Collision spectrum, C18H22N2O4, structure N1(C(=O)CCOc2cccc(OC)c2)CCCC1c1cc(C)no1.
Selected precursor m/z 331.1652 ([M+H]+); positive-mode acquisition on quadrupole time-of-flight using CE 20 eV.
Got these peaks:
```text
70.0652:6.0 = C4H8N+
125.0601:5.8 = C7H9O2+
136.0761:6.5 = C8H10NO+
137.0606:3.9 = C8H9O2+
153.1031:91.8 = C8H13N2O+
179.0711:46.5 = C10H11O3+
207.1135:100.0 = C11H15N2O2+
331.1658:48.8 = C18H23N2O4+
```
